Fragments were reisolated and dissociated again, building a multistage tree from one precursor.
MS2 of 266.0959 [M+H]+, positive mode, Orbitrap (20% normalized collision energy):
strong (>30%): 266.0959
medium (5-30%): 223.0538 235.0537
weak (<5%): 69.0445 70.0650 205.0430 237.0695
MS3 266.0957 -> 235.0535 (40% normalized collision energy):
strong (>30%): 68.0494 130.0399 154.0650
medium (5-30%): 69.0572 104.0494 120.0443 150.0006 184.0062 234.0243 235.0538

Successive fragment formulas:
C12H16N3O2S+ -(CH5N)-> C11H11N2O2S+
{"formula": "C12H15N3O2S", "smiles": "CN(C1=NS(=O)(=O)c2ccccc21)C1CCNC1"}
